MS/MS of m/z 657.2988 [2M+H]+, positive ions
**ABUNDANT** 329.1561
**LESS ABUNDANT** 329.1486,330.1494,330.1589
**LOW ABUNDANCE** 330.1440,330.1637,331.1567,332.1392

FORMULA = C16H20N6S
PRECURSOR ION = C32H41N12S2+
INSTRUMENT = Bruker timsTOF Pro 2
COLLISION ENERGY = 20 eV
CCS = 290.4
